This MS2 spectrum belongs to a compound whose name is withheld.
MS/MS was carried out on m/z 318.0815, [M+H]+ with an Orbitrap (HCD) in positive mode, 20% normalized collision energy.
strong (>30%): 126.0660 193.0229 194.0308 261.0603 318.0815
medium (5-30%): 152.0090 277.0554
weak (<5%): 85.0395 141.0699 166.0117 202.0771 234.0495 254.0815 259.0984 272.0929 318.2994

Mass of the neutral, [M+H]+ basis: 318.0815 - 1.0073 = 317.0742 Da
Exam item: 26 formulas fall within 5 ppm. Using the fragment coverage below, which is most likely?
C13H14ClF2N3O2 -0.1 ppm, 96%
C14H12FN5OS -1.4 ppm, 99%
C11H10F3N5O3 +2.0 ppm, 96%
C10H15ClF3N3O3 -3.7 ppm, 81%
C11H13F2N5O2S -5.0 ppm, 83%
Preferred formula C14H12FN5OS -- -1.4 ppm, RDBE 11, strongest fragment support.
Fragment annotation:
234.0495 C11H9FN3S+, loss of C3H4N2O
194.0308 C9H7FN2S+, loss of C5H6N3O
193.0229 C9H6FN2S+, loss of C5H7N3O
126.0660 C5H8N3O+, loss of C9H5FN2S
Which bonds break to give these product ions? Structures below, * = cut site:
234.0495 *C(C)=NNc1nc(-c2ccc(F)cc2)cs1
194.0308 *Nc1nc(-c2ccc(F)cc2)cs1
193.0229 *Nc1nc(-c2ccc(F)cc2)cs1
126.0660 *N=C(C)c1nonc1C
What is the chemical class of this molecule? Organoheterocyclic compounds > Azoles > Thiazoles
Note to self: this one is CC(=NNc1nc(-c2ccc(F)cc2)cs1)c1nonc1C, C14H12FN5OS.
